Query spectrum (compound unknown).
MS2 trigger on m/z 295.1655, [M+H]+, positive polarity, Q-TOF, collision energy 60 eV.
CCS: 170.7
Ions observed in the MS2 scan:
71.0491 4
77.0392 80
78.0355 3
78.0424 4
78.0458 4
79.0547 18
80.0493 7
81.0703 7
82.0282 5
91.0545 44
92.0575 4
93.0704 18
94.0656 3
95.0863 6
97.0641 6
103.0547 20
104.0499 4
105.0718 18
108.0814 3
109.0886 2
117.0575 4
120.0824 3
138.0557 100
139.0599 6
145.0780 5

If [M+H]+ is correct, the neutral compound is 295.1655 - 1.0073 = 294.1582 Da.
Filtering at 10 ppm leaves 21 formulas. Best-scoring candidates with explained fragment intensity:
C15H22N2O4 +0.9 ppm, 97%
C16H18N6 -3.6 ppm, 70%
C13H19FN6O -7.5 ppm, 97%
Parsimony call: C15H22N2O4 (+0.9 ppm, RDBE 6) beats C13H19FN6O, which covers the fragments equally but needs more heteroatom kinds.
My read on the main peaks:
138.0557 C7H8NO2+, loss of C8H15NO2
105.0718 C8H9+, loss of C7H14N2O4
103.0547 C8H7+, loss of C7H16N2O4
93.0704 C7H9+, loss of C8H14N2O4
91.0545 C7H7+, loss of C8H16N2O4
79.0547 C6H7+, loss of C9H16N2O4
77.0392 C6H5+, loss of C9H18N2O4
Product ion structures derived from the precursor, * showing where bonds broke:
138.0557 *C(=O)c1cc(CCC)on1
This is N-[(1R,3R)-3-hydroxy-7-oxaspiro[3.5]nonan-1-yl]-5-propyl-1,2-oxazole-3-carboxamide (C15H22N2O4): CCCc1cc(C(=O)NC2CC(O)C23CCOCC3)no1
